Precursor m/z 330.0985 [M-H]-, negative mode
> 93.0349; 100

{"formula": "C17H17NO6", "fragments": "93.0349 C6H5O-", "groups": "carboxylic acid; amide; benzene ring; morpholine; furan", "smiles": "O1CCN(C(=O)c2occc2COc2ccccc2)CC1C(=O)O", "name": "4-[3-(phenoxymethyl)furan-2-carbonyl]morpholine-2-carboxylic acid", "instrument": "Bruker timsTOF Pro 2", "collision_energy": "60 eV", "ccs": "175.2"}
